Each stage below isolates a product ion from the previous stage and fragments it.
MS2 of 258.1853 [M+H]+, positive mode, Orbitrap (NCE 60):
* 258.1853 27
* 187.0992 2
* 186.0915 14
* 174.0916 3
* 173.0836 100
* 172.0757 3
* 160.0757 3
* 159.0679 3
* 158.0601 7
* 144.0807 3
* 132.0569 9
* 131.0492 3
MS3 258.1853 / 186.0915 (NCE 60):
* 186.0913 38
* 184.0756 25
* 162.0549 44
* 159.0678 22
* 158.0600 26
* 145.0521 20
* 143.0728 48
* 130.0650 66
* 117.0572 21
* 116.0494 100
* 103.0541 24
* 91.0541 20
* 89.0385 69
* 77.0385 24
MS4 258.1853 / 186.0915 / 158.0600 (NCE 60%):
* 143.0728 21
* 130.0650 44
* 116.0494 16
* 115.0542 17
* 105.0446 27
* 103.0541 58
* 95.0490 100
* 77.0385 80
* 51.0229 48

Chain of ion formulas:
C17H24NO+, minus C5H12 gives C12H12NO+, minus C2H4 gives C10H8NO+
1. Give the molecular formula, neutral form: C17H23NO
2. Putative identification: Schinifoline
3. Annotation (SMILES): CCCCCCCc1cc(=O)c2ccccc2n1C
